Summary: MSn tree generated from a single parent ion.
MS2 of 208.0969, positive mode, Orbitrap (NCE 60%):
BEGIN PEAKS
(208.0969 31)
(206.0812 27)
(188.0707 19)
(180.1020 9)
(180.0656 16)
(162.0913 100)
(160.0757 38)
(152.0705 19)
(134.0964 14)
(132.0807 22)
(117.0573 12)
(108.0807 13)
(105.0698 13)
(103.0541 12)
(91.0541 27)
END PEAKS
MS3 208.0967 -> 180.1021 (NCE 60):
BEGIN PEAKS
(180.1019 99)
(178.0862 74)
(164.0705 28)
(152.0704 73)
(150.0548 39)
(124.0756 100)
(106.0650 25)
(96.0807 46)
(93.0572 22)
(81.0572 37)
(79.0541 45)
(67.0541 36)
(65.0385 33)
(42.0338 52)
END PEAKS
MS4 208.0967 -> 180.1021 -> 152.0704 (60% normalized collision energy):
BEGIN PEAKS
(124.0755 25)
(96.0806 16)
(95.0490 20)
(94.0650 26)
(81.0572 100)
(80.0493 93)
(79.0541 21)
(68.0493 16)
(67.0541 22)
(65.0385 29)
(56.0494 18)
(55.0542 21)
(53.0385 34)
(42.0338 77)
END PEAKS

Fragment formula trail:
C11H14NO3+ -(CO)-> C10H14NO2+ -(C2H4)-> C8H10NO2+
Adduct	[M+H]+
Formula	C11H13NO3
Smiles	Cn1cc(C(=O)O)c2c(c1=O)CCCC2
Name	2-methyl-1-oxo-1,2,5,6,7,8-hexahydroisoquinoline-4-carboxylic acid
